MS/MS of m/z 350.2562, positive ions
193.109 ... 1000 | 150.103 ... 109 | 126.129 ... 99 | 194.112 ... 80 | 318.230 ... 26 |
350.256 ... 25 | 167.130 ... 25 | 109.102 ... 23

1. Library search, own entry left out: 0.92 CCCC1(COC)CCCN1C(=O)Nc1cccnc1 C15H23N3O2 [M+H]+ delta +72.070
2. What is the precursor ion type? [M+H]+
3. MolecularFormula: C18H31N5O2
4. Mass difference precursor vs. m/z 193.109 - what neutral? C9H19NO
5. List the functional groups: methoxy; urea; pyrrolidine
6. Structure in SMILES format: CCCC1(COC)CCCN1C(=O)NC1CCc2nc(CC)nn2C1
7. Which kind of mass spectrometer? Bruker timsTOF Pro 2
8. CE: 40 eV
9. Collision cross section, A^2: 187.1
